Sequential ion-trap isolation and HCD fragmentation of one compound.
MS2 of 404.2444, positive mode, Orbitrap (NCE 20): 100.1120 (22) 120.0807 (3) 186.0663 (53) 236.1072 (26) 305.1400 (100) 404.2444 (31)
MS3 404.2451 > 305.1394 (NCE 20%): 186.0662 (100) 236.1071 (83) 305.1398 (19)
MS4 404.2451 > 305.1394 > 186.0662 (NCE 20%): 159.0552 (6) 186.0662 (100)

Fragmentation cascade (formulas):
C24H30N5O+ -(C6H13N)-> C18H17N4O+ -(C8H9N)-> C10H8N3O+
Adduct	[M+H]+
Formula	C24H29N5O
Smiles	C(=O)(NCC(c1ccccc1)N1CCC(C)CC1)c1ccccc1Cn1cncn1
